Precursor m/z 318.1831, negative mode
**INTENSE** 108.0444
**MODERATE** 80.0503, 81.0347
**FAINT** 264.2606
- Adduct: [M-H]-
- Anyone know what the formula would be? C17H25N3O3
- Parent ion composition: C17H24N3O3-
- Fragment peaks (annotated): 108.0444 C6H6NO-, 81.0347 C5H5O-, 80.0503 C5H6N-
- double_bond_equivalents: 7
- Predicted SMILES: CC(C)CC(=O)N1CCC(NC(=O)c2cccc(=O)n2C)CC1
- Name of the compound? 1-methyl-N-[1-(3-methylbutanoyl)piperidin-4-yl]-6-oxo-1,6-dihydropyridine-2-carboxamide
- MS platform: Bruker timsTOF Pro 2
- Collision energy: 60 eV
- CCS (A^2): 194.6
